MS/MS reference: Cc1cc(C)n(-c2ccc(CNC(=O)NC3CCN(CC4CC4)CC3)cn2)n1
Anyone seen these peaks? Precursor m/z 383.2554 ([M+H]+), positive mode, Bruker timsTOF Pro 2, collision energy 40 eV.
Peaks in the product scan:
m/z=84.082, I=25
m/z=110.097, I=5
m/z=127.087, I=6
m/z=138.129, I=93
m/z=139.088, I=6
m/z=155.155, I=11
m/z=174.103, I=5
m/z=181.134, I=22
m/z=186.103, I=76
m/z=203.130, I=9
m/z=229.109, I=100
m/z=283.155, I=17
